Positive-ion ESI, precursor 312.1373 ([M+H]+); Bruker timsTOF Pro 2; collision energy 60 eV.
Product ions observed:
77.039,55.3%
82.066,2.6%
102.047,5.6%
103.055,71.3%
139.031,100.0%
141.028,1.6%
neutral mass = 311.1288
precursor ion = C16H23ClNO3+
fragments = 139.031 C8H8Cl+, 103.055 C8H7+, 102.047 C8H6+, 77.039 C6H5+
diagnostic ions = 77.039 = phenyl
formula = C16H22ClNO3
rdbe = 6
groups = ester; alcohol; methoxy; tertiary amine; benzene ring; piperidine; aryl chloride
smiles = COC(=O)C(O)C1CCN(Cc2ccc(C)c(Cl)c2)CC1
